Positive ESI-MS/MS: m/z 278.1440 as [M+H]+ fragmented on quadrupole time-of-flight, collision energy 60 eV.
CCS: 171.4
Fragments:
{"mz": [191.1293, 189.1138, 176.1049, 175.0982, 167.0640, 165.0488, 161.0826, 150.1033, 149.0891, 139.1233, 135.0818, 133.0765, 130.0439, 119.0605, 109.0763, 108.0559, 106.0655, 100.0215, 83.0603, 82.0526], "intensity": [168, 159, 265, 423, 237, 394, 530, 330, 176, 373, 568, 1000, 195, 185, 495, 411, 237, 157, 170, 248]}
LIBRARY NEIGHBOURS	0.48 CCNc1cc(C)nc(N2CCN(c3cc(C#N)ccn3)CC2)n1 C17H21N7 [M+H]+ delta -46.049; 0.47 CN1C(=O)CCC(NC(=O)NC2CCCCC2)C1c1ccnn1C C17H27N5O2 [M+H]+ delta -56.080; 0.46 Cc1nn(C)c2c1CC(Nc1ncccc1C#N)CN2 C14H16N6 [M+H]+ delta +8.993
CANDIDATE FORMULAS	C13H19N5S (+2.2 ppm), C10H17F2N5O2 (+6.1 ppm), C9H19N5O5 (-6.8 ppm); 13 CHNOPSFCl formulas within 10 ppm
FORMULA	C13H19N5S
FRAGMENTS	167.0640 C8H11N2S+, 165.0488 C8H9N2S+, 133.0765 C8H9N2+
GROUPS	pyrimidine
SMILES	CCc1nnc(Sc2cc(C)nc(C(C)(C)C)n2)[nH]1
NAME	2-tert-butyl-4-[(5-ethyl-4H-1,2,4-triazol-3-yl)sulfanyl]-6-methylpyrimidine
